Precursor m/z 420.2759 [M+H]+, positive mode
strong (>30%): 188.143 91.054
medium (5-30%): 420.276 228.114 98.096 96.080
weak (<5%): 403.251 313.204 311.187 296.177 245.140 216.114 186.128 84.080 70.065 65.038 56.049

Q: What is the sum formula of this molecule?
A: C25H33N5O
Q: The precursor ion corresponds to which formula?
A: C25H34N5O+
Q: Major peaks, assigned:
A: 296.177 C18H22N3O+; 228.114 C13H14N3O+; 216.114 C12H14N3O+; 188.143 C13H18N+; 98.096 C6H12N+; 96.080 C6H10N+; 91.054 C7H7+; 84.080 C5H10N+
Q: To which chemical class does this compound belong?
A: Piperidines / Benzylpiperidines
Q: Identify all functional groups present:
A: tertiary amine; urea; benzene ring; piperidine
Q: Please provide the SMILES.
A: CC1CN(CC2CCN(Cc3ccccc3)CC2)C(=O)N(c2cccc(C(=N)N)c2)C1
Q: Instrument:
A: Orbitrap ID-X
Q: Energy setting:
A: stepped or merged NCE 20/45/60
